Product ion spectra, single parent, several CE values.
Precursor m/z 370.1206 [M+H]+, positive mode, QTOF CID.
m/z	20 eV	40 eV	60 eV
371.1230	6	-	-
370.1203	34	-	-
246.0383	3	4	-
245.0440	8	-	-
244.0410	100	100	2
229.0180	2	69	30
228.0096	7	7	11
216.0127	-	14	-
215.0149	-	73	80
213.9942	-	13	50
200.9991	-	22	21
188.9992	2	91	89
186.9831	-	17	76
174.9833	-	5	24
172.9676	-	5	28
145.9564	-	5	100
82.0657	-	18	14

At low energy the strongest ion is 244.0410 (C10H12Cl2N3+), but at high energy 145.9564 (C5H2Cl2N+) outgrows it.
Assigned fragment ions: 244.0410 C10H12Cl2N3+, 228.0096 C9H8Cl2N3+, 215.0149 C9H9Cl2N2+, 213.9942 C8H6Cl2N3+, 200.9991 C8H7Cl2N2+, 188.9992 C7H7Cl2N2+, 186.9831 C7H5Cl2N2+, 174.9833 C6H5Cl2N2+
What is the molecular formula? C16H21Cl2N5O
So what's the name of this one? 1-[(5-tert-butyl-1,2,4-oxadiazol-3-yl)methyl]-4-(3,5-dichloropyridin-2-yl)piperazine
Structure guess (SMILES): c1(C(C)(C)C)nc(CN2CCN(c3ncc(Cl)cc3Cl)CC2)no1
